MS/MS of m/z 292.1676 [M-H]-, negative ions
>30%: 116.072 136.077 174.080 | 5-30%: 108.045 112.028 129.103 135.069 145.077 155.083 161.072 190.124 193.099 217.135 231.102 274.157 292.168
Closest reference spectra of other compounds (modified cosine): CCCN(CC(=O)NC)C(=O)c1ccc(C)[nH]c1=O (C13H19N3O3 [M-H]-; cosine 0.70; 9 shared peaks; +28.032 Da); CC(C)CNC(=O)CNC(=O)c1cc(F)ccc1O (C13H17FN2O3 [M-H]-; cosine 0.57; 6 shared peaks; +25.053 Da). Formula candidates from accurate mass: C12H24FN3O4 (-0.7 ppm), C13H28NO4P (-2.5 ppm), C14H28ClNO3 (-3.1 ppm), C15H23N3O3 (+3.2 ppm), C13H25F2N3S (+3.9 ppm); 6 CHNOPSFCl formulas within 5 ppm. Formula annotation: C15H23N3O3. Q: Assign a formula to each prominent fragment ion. 193.099 C10H13N2O2-, 174.080 C10H10N2O-, 136.077 C8H10NO-, 129.103 C6H13N2O-, 112.028 C4H4N2O2-. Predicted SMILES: CNC(=O)C(NC(=O)c1ccc(C(C)C)[nH]c1=O)C(C)C. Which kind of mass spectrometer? Orbitrap ID-X. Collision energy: 45% (normalized).
